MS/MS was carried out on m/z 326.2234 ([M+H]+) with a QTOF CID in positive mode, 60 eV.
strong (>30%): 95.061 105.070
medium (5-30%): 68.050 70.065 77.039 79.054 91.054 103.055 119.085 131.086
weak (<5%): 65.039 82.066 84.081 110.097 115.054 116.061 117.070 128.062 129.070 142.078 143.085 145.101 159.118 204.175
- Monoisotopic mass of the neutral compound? 325.2154
- Which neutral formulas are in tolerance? C20H27N3O (+2.2 ppm), C10H25F2N9O (+3.4 ppm), C17H31N3OS (-8.2 ppm), C14H32ClN3O3 (+8.9 ppm), C13H32N3O4P (+9.5 ppm); 16 CHNOPSFCl formulas within 10 ppm
- Elemental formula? C20H27N3O
- What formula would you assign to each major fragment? 105.070 C8H9+, 95.061 C5H7N2+, 79.054 C6H7+, 77.039 C6H5+, 68.050 C4H6N+
- Can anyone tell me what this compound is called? 2-(4-methyl-1H-pyrazol-1-yl)-1-{4-[2-(4-methylphenyl)ethyl]piperidin-1-yl}ethan-1-one
- SMILES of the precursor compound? Cc1ccc(CCC2CCN(C(=O)Cn3cc(C)cn3)CC2)cc1
